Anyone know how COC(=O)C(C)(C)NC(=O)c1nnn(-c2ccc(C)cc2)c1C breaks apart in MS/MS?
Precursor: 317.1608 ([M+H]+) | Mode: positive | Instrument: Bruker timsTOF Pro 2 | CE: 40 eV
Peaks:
[
91.054  15 "C7H7+"
115.054  6
117.070  7
118.068  3
131.073  5
132.081  100
142.066  3
143.074  15
144.081  76
146.097  3
159.092  3
160.102  6
171.092  3
172.076  48
199.099  4 "C11H11N4+"
200.082  5 "C11H10N3O+"
]
CCS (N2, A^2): 178.6
